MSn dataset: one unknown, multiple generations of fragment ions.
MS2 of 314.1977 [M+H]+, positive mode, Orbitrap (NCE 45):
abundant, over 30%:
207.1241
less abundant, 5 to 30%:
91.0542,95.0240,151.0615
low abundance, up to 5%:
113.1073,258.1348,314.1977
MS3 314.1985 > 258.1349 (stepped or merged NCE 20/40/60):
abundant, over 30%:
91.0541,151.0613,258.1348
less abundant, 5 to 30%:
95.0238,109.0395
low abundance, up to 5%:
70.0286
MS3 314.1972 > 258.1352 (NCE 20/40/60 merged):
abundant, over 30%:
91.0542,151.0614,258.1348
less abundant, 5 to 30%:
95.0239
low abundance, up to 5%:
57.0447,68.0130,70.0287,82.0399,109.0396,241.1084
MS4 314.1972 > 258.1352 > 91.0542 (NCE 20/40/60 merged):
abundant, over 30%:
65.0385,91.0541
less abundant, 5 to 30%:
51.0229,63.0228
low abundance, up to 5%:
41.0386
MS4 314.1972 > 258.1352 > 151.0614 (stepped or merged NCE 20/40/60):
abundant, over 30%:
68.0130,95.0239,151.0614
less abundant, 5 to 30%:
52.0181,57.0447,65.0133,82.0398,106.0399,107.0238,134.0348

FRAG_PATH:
C17H24N5O+ -(C4H8)-> C13H16N5O+ -(C6H9N5O)-> C7H7+
C17H24N5O+ -(C4H8)-> C13H16N5O+ -(C7H9N)-> C6H7N4O+
Write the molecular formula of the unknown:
C17H23N5O
Inferred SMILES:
CCCCN(C)c1ncc(C(=O)NCc2ccccc2)c(N)n1
Name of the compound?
4-AMINO-N-BENZYL-2-[BUTYL(METHYL)AMINO]PYRIMIDINE-5-CARBOXAMIDE
